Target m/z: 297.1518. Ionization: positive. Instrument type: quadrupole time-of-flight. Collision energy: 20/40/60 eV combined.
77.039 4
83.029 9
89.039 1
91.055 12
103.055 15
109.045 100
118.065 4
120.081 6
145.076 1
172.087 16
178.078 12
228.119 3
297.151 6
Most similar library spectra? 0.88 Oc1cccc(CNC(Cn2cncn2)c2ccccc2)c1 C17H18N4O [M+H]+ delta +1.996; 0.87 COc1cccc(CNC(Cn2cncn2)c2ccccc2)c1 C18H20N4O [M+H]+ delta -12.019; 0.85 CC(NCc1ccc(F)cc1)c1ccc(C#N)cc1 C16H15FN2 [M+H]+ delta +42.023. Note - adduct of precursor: [M+H]+. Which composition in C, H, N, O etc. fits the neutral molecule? C17H17FN4. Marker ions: 109.045 = fluorobenzyl, 91.055 = benzyl/tropylium, 77.039 = phenyl. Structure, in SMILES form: Fc1ccc(CNC(Cn2cncn2)c2ccccc2)cc1.
